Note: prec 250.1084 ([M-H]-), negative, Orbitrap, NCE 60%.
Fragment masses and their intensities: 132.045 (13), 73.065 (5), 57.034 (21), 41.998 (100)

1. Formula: C13H17NO4
2. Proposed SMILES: Cc1cccc(NC(=O)OC(C)(C)C)c1C(=O)O
3. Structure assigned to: Boc-2-amino-6-methylbenzoic acid
